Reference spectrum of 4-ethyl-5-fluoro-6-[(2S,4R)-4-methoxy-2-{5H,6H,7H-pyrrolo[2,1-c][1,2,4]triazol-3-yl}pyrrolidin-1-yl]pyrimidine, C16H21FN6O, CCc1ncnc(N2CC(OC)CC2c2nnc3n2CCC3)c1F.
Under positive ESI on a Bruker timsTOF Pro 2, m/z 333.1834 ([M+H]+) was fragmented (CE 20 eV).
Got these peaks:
above 30% of base peak: 224.120 333.184
5-30%: 110.072 192.094 313.178
